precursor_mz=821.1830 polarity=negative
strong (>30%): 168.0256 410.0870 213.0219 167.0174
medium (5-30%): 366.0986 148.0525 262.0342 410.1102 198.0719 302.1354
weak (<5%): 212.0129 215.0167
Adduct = [2M-H]-
Formula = C19H19F2NO5S
Smiles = O=C(O)CCc1ccc(S(=O)(=O)N2CCCc3cc(OC(F)F)ccc32)cc1
Instrument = Bruker timsTOF Pro 2
Collision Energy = 60 eV
Ccs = 257.2
